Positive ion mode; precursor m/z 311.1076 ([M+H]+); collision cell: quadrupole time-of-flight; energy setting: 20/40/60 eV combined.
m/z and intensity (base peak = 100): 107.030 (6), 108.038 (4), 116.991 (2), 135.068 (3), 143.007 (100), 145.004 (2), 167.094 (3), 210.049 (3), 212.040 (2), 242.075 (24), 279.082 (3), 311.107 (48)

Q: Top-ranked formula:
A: C14H16ClFN4O
Q: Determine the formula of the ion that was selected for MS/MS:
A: C14H17ClFN4O+
Q: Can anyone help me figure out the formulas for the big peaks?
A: 242.075 C12H14ClFNO+, 143.007 C7H5ClF+, 108.038 C7H5F+, 107.030 C7H4F+
Q: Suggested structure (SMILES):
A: COC1CC(c2ncn[nH]2)N(Cc2ccc(F)cc2Cl)C1
